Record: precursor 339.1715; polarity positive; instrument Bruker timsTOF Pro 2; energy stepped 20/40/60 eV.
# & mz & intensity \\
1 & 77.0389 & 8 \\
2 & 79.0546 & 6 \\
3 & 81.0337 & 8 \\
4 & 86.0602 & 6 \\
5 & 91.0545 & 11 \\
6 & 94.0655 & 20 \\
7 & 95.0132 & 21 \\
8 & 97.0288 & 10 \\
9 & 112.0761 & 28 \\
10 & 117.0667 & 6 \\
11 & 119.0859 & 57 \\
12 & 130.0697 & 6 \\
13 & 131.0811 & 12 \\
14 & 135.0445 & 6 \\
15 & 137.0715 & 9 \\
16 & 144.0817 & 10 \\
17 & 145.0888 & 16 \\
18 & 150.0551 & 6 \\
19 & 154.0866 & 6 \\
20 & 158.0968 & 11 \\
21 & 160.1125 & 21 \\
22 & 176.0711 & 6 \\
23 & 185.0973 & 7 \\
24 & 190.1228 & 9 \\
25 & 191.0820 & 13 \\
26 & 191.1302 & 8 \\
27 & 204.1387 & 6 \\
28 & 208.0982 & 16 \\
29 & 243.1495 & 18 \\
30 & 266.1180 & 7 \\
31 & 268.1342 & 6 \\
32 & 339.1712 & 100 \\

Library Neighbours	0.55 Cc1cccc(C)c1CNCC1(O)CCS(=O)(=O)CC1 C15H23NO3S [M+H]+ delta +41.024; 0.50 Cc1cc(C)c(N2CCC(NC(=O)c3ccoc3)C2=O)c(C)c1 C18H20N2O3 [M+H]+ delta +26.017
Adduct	[M+H]+
Neutral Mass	338.1630
Formula	C20H22N2O3
Fragments	243.1495 C15H19N2O+; 160.1125 C11H14N+; 119.0859 C9H11+
Smiles	Cc1ccc(C2CN(Cc3cc(-c4ccco4)on3)CCO2)c(C)c1
